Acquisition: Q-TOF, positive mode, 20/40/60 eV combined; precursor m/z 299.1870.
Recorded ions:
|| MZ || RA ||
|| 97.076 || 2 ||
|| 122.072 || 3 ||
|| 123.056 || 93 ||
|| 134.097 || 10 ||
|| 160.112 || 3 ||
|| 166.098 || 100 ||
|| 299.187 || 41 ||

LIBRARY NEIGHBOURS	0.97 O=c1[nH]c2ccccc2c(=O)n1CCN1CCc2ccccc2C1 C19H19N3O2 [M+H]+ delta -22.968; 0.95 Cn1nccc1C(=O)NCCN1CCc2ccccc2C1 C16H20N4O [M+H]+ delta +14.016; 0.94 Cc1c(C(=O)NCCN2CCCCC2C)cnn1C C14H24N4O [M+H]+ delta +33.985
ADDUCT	[M+H]+
FORMULA	C17H22N4O
FRAGMENTS	166.098 C8H12N3O+, 134.097 C9H12N+, 123.056 C6H7N2O+
RDBE	9
SMILES	Cc1cc(C(=O)NCCN2CCc3ccccc3C2)n(C)n1
